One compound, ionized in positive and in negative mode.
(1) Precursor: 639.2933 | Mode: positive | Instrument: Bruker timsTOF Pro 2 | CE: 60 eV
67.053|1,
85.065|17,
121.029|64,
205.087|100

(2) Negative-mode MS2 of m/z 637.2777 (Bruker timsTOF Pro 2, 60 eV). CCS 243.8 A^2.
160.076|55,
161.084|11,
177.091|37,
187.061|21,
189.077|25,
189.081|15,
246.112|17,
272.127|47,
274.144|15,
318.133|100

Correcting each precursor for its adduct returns 319.1430 from 639.2933 as [2M+H]+; 319.1425 from 637.2777 as [2M-H]-.
Give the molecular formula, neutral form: C17H21NO5
Assign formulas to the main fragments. from the [2M-H]- precursor, 189.081 C11H11NO2-
What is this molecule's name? (2R)-1-{4-[(oxolan-2-yl)methoxy]benzoyl}pyrrolidine-2-carboxylic acid
What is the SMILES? O=C(O)C1CCCN1C(=O)c1ccc(OCC2CCCO2)cc1
